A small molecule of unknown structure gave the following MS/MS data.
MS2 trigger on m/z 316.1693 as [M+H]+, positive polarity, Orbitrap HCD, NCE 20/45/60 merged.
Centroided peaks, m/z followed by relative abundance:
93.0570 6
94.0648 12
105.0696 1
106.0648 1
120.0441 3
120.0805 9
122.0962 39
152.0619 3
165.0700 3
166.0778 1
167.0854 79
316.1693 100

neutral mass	315.1623
precursor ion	C22H22NO+
fragments	167.0854 C13H11+, 122.0962 C8H12N+, 94.0648 C6H8N+
formula	C22H21NO
rdbe	13
groups	amide, benzene ring
smiles	CCN(C(=O)Cc1ccc(-c2ccccc2)cc1)c1ccccc1
